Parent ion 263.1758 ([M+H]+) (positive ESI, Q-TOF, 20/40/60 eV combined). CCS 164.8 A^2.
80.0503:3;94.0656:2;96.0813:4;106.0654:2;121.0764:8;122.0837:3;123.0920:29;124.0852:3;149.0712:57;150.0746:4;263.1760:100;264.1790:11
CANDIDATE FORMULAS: C15H22N2O2 (+1.5 ppm), C10H23ClN6 (+4.8 ppm), C13H27O3P (-4.8 ppm); 7 CHNOPSFCl formulas within 10 ppm
FORMULA: C15H22N2O2
SMILES: CCC1OCCCC1C(=O)Nc1ccc(C)nc1C
NAME: N-(2,6-dimethylpyridin-3-yl)-2-ethyloxane-3-carboxamide
